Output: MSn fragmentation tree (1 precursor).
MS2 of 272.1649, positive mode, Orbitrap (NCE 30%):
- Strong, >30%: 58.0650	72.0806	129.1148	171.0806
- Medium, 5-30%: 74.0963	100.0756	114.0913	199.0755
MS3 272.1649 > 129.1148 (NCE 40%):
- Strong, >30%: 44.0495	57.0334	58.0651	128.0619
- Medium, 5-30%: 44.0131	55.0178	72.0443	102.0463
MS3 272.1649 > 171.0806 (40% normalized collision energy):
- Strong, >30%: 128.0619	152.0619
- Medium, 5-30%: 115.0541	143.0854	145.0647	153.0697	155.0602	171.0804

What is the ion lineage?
C17H22NO2+ -(C10H7O)-> C7H15NO+
C17H22NO2+ -(C5H11NO)-> C12H11O+
1. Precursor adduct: [M+H]+
2. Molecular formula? C17H21NO2
3. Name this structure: Napropamide
4. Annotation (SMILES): CCN(CC)C(=O)C(C)Oc1cccc2ccccc12
